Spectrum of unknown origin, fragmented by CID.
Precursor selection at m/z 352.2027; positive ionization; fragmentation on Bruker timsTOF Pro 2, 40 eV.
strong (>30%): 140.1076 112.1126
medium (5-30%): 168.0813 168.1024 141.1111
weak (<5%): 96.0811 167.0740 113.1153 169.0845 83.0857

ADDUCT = [M+H]+
FORMULA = C21H25N3O2
GROUPS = amide, lactam, benzene ring, pyridine
SMILES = O=C(CN1CCCCCCC1=O)NC(c1ccccc1)c1ccccn1
